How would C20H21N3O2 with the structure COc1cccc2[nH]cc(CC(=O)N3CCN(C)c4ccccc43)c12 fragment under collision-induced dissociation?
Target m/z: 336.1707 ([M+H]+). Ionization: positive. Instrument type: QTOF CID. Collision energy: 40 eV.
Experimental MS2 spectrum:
160.076[100%] | 149.108[23%] | 147.092[2%] | 134.084[17%] | 132.081[14%] | 130.066[37%] | 117.058[3%]
CCS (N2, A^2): 176.8
